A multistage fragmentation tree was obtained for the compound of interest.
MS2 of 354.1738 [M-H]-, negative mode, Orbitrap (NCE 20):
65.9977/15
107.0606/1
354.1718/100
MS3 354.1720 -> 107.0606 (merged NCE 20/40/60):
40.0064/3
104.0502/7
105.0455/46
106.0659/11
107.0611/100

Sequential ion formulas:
C19H21FN5O- -(C13H14FN3O)-> C6H7N2-
Q: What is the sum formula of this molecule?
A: C19H22FN5O
Q: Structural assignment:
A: N#CC1C(=O)NC(N2CCN(c3ccccc3F)CC2)=NC12CCCC2
